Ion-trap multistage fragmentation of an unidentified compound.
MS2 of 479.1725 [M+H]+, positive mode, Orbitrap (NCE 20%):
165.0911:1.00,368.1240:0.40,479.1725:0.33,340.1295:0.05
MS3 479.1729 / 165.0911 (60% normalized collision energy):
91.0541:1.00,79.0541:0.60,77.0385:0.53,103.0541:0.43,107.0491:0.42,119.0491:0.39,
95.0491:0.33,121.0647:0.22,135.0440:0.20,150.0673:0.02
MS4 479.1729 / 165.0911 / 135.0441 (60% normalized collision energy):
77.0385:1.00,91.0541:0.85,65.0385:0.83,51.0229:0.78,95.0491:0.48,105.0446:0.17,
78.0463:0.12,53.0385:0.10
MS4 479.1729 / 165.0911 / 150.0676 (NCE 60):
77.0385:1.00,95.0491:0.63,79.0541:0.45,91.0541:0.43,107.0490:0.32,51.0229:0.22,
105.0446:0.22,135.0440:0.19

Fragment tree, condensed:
C25H24FN4O5+, minus C15H11FN4O3 gives C10H13O2+, minus C2H6 gives C8H7O2+
C25H24FN4O5+, minus C15H11FN4O3 gives C10H13O2+, minus CH3 gives C9H10O2+
Formula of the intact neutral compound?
C25H23FN4O5
Suggested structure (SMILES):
COc1ccc(CCn2c(=O)c3ncccc3n(CC(=O)Nc3ccc(F)cc3)c2=O)cc1OC
